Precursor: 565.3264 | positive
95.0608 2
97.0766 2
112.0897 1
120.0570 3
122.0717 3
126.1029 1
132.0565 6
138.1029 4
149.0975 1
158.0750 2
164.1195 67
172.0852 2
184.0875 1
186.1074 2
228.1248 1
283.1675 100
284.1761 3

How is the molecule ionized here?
[2M+H]+
Neutral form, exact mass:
282.1593
MolecularFormula:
C15H18N6
Elemental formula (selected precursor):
C30H37N12+
What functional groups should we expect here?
nitrile; pyridine
Best-matching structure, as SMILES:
c1ccnc(NC2CCc3nnc(C(C)C)n3C2)c1C#N
MS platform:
Bruker timsTOF Pro 2
Collision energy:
60 eV
Collision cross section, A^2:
230.5
